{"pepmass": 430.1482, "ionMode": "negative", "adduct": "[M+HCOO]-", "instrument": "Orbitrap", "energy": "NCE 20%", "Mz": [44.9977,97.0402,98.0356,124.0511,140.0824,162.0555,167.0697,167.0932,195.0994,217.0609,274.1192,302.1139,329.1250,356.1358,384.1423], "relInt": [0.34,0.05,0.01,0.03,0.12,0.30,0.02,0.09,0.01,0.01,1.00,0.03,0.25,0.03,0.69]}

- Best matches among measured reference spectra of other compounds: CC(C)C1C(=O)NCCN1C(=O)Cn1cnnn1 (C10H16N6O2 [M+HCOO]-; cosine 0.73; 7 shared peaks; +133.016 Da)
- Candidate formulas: C17H19N7O4 (+0.4 ppm), C12H22F3N7O2S (-2.0 ppm), C12H19F4N7O3 (+3.8 ppm), C9H23F4N7O3S (-5.0 ppm); 49 CHNOPSFCl formulas within 5 ppm
- Formula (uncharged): C17H19N7O4
- Determine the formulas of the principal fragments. 384.1423 C17H18N7O4-, 274.1192 C14H16N3O3-, 167.0932 C7H11N4O-, 162.0555 C9H8NO2-
- Loss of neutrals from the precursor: CH2O2 (formic acid from the adduct) to 384.1423
- Key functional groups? amide, piperazine, furan
- Assigned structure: Cc1oc(-c2ccco2)nc1CC(=O)N1CCN(C(=O)Cn2cnnn2)CC1
